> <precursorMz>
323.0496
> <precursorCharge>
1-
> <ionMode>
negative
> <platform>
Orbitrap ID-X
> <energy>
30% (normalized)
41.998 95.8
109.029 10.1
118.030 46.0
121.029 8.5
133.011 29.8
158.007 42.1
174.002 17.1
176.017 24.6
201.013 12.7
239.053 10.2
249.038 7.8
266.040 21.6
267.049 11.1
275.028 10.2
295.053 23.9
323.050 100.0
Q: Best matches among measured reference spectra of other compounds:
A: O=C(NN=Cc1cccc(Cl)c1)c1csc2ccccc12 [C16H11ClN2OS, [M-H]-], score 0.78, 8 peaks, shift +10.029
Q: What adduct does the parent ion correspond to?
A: [M-H]-
Q: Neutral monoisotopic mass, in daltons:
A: 324.0569
Q: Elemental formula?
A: C17H12N2O3S
Q: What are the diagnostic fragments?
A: 41.998 = cyanate
Q: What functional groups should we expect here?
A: amide, benzene ring, thiophene
Q: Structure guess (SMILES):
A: O=C(NN=Cc1ccc2c(c1)OCO2)c1csc2ccccc12
